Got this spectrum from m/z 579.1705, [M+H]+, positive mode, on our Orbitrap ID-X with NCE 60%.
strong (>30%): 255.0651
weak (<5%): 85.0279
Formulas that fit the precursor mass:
C27H30O14 (-0.6 ppm), C14H37ClFN8O7PS2 (-0.8 ppm), C15H28ClF5N8O8 (-1.1 ppm), C34H23N6O2P (+2.1 ppm), C18H30Cl2F6N6O4 (+3.9 ppm); 405 CHNOPSFCl formulas within 5 ppm
What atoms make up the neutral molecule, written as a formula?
C27H30O14
Annotated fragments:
255.0651 C15H11O4+
Name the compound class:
Flavonoids
Which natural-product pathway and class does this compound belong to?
Shikimates and Phenylpropanoids > Flavonoids > Flavones
Which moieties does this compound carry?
phenol; alcohol; glycoside; benzene ring
Name:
Chrysin 7-O-beta-gentiobioside
Translate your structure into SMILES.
O=c1cc(-c2ccccc2)oc2cc(OC3OC(COC4OC(CO)C(O)C(O)C4O)C(O)C(O)C3O)cc(O)c12
Reported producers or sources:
Spartium junceum
